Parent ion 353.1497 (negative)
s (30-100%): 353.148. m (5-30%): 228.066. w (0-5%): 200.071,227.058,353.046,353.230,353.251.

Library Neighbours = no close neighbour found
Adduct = [M-H]-
Neutral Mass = 354.1580
Formula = C20H22N2O4
Class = Benzene and substituted derivatives / Biphenyls and derivatives
Groups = amide, phenol, carbamate, benzene ring
Smiles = NC(=O)c1cccc(-c2cc(OC(=O)NC3CCCCC3)ccc2O)c1
Instrument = Orbitrap ID-X
Collision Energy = 20% (normalized)
